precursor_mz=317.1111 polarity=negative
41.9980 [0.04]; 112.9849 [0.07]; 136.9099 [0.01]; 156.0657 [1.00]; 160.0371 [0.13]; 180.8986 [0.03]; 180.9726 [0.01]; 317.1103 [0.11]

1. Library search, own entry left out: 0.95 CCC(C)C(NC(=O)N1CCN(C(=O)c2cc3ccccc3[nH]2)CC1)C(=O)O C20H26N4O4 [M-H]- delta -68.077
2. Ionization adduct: [M-H]-
3. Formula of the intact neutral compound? C14H17F3N2O3
4. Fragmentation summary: 160.0371 C7H5F3N-; 156.0657 C7H10NO3-; 41.9980 CNO-
5. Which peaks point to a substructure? 41.9980 = cyanate
6. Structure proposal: O=C(NCC1(O)CCOCC1)Nc1ccccc1C(F)(F)F
7. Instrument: Orbitrap ID-X
8. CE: NCE 15
